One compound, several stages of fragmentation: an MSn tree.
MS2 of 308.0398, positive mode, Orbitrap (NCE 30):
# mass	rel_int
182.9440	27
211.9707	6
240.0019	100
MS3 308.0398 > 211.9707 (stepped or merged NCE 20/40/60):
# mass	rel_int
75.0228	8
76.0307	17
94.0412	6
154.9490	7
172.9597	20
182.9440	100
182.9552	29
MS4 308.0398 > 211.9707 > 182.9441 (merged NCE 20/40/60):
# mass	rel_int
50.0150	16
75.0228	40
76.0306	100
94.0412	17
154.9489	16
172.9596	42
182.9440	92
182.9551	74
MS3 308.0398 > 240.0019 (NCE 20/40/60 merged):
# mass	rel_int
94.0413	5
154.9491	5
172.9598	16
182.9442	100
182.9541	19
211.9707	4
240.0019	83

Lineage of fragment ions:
C13H15BrN3O+ -(C5H8N2)-> C8H7BrNO+ -(CH3N)-> C7H4BrO+
C13H15BrN3O+ -(C3H4N2)-> C10H11BrNO+
1. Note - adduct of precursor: [M+H]+
2. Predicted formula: C13H14BrN3O
3. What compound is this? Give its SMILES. C(=O)(NCCCn1ccnc1)c1cccc(Br)c1
